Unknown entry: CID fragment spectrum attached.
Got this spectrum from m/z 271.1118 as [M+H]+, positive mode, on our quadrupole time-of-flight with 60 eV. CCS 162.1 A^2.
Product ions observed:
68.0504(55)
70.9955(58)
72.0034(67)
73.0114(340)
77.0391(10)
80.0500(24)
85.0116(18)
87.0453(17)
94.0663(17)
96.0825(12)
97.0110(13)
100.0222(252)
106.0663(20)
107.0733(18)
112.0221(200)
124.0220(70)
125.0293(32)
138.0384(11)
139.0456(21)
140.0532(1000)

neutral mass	270.1038
precursor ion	C12H19N2O3S+
formula	C12H18N2O3S
smiles	Cc1csc(C(C)(C)NC(=O)C2COCCO2)n1
name	N-[2-(4-methyl-1,3-thiazol-2-yl)propan-2-yl]-1,4-dioxane-2-carboxamide
